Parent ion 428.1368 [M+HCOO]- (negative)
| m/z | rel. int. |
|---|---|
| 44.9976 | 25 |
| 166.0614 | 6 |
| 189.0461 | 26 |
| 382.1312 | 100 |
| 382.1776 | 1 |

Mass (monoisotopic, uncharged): 383.1394. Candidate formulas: C22H17N5O2 (+1.0 ppm), C18H22FNO7 (+1.5 ppm), C19H18FN5O3 (-2.0 ppm), C17H17F4N5O (+4.4 ppm), C14H21F4N5OS (-4.4 ppm); 52 CHNOPSFCl formulas within 5 ppm. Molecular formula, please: C19H18FN5O3. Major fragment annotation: 382.1312 C19H17FN5O3-; 166.0614 C7H8N3O2-. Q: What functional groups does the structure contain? amide, benzene ring, pyrimidine, aryl fluoride. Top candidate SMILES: Cc1cc(=O)n(CC(=O)NCCn2nc(-c3ccc(F)cc3)ccc2=O)cn1. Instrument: Orbitrap ID-X. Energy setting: NCE 15.
